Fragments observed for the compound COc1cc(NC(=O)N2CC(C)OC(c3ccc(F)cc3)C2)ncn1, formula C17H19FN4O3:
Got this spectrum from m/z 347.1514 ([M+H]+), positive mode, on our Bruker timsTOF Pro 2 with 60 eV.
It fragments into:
**TALL [>30%]** 152.0465, 111.0198
**MEDIUM [5-30%]** 148.0568, 146.0536, 136.0567, 123.0608, 121.0456, 109.0458, 103.0556, 101.0396, 91.0552
**SHORT [<5%]** 162.0727, 146.0413, 137.0645, 135.0487, 97.0453, 84.0454, 77.0394, 69.0095, 68.0142
